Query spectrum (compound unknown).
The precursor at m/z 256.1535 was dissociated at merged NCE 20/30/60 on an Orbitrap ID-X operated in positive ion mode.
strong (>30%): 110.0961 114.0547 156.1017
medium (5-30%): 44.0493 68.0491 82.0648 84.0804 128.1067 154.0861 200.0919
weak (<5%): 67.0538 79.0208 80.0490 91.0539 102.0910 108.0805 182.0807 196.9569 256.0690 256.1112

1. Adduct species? [M+H]+
2. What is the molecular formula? C13H21NO4
3. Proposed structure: C=CCC1(C(=O)O)CCCN1C(=O)OC(C)(C)C
